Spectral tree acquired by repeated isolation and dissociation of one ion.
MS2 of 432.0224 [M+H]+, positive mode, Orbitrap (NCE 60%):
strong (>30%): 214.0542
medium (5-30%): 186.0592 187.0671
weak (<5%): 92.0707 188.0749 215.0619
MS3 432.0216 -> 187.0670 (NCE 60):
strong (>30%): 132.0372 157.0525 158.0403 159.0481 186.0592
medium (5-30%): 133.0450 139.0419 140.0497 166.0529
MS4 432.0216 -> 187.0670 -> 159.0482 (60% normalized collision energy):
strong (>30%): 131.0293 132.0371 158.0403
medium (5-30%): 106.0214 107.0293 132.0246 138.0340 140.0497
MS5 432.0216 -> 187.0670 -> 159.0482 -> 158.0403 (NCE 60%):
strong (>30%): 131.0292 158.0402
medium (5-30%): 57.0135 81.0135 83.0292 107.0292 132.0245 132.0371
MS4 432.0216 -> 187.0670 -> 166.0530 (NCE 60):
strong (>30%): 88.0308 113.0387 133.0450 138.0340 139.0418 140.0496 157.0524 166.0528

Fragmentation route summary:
C15H16FIN3O3+ -(C4H8INO3)-> C11H8FN2+ -(CH2N)-> C10H6FN+ -(H)-> C10H5FN+
C15H16FIN3O3+ -(C4H8INO3)-> C11H8FN2+ -(FH2)-> C11H6N2+
Q: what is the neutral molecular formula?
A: C15H15FIN3O3
Q: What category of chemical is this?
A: Organoheterocyclic compounds > Pyridines and derivatives > Pyridinecarboxylic acids and derivatives
Q: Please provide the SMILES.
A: c1(I)ccc(Nc2cnccc2C(=O)NCC(O)CO)c(F)c1
Q: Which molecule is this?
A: Pimasertib
